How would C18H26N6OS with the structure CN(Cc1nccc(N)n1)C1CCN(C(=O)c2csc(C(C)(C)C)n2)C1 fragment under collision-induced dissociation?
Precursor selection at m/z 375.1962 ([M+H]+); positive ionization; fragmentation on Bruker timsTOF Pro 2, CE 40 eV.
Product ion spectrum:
168.049,999 | 237.106,144 | 139.098,108 | 239.108,66 | 347.165,52 | 170.046,50 | 96.056,46 | 329.155,46 | 137.083,45 | 163.098,41 | 375.196,40 | 211.090,40 | 360.172,35 | 191.130,29 | 222.106,26 | 138.090,25
Ion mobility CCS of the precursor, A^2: 189.8
